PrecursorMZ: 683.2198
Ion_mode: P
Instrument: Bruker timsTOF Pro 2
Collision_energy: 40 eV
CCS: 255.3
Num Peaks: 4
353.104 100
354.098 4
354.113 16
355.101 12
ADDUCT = [2M+Na]+
FORMULA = C16H18N4O2S
